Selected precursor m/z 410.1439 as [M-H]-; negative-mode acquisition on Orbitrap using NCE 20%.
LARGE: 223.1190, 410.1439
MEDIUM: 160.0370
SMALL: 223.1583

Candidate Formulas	C20H26FNO5S (-1.0 ppm), C11H28F2N5O5PS (-1.2 ppm), C18H20F3N5O3 (-1.6 ppm); 71 CHNOPSFCl formulas within 5 ppm
Formula	C18H20F3N5O3
Fragments	223.1190 C10H15N4O2-
Groups	methoxy, urea, benzene ring, piperazine, pyrimidine, trifluoromethyl
Smiles	n1c(N2CCN(C(=O)Nc3cccc(C(F)(F)F)c3)CC2)cc(OC)nc1OC
